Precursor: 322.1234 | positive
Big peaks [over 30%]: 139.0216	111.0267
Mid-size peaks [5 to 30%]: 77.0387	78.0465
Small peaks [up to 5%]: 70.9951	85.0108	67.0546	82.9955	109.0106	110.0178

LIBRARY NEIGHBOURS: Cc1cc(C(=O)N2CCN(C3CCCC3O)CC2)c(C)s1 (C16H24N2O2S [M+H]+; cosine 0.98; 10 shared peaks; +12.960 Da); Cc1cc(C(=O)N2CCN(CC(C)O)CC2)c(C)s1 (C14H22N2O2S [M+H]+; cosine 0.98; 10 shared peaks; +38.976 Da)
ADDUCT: [M+H]+
NEUTRAL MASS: 321.1147
FORMULA: C15H19N3O3S
PRECURSOR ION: C15H20N3O3S+
FRAGMENTS: 139.0216 C7H7OS+, 111.0267 C6H7S+
SMILES: COC1CC(c2nc(C)no2)N(C(=O)c2cc(C)sc2C)C1
INSTRUMENT: Bruker timsTOF Pro 2
COLLISION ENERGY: 60 eV
